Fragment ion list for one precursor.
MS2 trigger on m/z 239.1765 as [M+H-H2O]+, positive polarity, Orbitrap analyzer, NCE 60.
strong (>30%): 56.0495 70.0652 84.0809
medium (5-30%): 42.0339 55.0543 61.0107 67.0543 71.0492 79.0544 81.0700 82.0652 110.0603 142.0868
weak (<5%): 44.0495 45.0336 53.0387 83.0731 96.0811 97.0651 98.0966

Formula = C13H24N2O3
Smiles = COC1CCCN(C(=O)NCCC2(O)CCC2)C1
